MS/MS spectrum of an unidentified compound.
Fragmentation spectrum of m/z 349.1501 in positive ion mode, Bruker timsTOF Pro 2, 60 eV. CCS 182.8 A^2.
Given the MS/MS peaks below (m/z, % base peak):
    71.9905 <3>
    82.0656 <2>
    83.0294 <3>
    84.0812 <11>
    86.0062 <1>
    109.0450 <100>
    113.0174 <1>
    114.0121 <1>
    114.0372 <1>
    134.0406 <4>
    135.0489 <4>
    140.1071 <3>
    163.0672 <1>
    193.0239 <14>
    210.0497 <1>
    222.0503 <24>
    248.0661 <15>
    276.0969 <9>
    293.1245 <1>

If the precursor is [M+H]+, then M = 349.1501 - 1.0073 = 348.1428 Da.
67 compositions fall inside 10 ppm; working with C17H21FN4OS (+2.3 ppm; RDBE 9).
Proposed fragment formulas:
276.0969 C14H15FN3S+, loss of C3H7NO
248.0661 C12H11FN3S+, loss of C5H11NO
222.0503 C10H9FN3S+, loss of C7H13NO
193.0239 C9H6FN2S+, loss of C8H16N2O
109.0450 C7H6F+, loss of C10H16N4OS; fluorobenzyl
84.0812 C5H10N+, loss of C12H12FN3OS; tetrahydropyridinium (piperidine type)
Likely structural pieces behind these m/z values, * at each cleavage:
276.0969 *C1CCCN(c2nnc(Cc3ccc(F)cc3)s2)C1
193.0239 *c1nnc(Cc2ccc(F)cc2)s1
109.0450 *Cc1ccc(F)cc1
84.0812 *C1CCCN(*)C1
Final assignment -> N-(1-{5-[(4-fluorophenyl)methyl]-1,3,4-thiadiazol-2-yl}piperidin-3-yl)propanamide, C17H21FN4OS, N(C(=O)CC)C1CCCN(c2nnc(Cc3ccc(F)cc3)s2)C1
